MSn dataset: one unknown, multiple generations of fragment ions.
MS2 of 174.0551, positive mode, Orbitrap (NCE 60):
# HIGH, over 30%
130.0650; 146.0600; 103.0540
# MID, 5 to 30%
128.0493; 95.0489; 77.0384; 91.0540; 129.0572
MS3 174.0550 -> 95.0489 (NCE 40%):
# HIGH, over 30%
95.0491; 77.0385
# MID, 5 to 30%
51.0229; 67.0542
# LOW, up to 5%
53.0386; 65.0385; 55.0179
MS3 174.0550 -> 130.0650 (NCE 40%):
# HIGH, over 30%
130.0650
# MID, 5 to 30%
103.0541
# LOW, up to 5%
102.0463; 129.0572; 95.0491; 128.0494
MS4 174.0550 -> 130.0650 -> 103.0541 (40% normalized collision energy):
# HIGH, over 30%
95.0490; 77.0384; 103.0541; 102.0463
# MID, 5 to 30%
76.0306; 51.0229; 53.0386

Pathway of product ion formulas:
C10H8NO2+ -(CO2)-> C9H8N+ -(CHN)-> C8H7+
Selected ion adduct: [M+H]+. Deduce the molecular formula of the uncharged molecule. C10H7NO2. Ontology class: Quinoline carboxylic acids. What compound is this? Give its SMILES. O=C(O)c1ccnc2ccccc12. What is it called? Quinoline-4-carboxylic acid.
